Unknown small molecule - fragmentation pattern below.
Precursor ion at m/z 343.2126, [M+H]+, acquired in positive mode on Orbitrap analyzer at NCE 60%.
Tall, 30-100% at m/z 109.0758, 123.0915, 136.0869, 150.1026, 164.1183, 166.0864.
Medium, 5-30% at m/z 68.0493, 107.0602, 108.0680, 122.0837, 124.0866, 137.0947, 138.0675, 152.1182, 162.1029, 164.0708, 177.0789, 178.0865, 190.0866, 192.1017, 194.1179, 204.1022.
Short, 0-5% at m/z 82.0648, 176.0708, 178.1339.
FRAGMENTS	194.1179 C11H16NO2+, 166.0864 C9H12NO2+, 164.1183 C9H14N3+, 164.0708 C9H10NO2+, 150.1026 C8H12N3+, 136.0869 C7H10N3+, 109.0758 C6H9N2+, 107.0602 C6H7N2+
FORMULA	C19H26N4O2
RDBE	9
GROUPS	methoxy; aniline nitrogen; benzene ring; pyrimidine
SMILES	COc1cc(OC)cc(N2CCCN(c3cc(C)nc(C)n3)CC2)c1
